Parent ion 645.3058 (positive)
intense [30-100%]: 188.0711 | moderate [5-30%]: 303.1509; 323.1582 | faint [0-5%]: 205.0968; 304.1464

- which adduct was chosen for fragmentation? [2M+H]+
- So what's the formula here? C17H20F2N2O2
- In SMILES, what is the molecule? CN1C(=O)CCc2cc(C(=O)NCC3CCCC3(F)F)ccc21
- Which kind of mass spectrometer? Bruker timsTOF Pro 2
- CE: 60 eV
- Collision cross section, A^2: 251.2
